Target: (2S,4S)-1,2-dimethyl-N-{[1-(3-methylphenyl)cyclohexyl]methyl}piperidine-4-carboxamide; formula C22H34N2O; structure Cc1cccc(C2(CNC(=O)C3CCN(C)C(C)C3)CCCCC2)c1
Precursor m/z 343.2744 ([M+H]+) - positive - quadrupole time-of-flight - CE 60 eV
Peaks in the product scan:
**> 30 %** 105.0704, 140.1077
**5–30 %** 77.0393, 79.0547, 83.0860, 103.0545, 112.1127
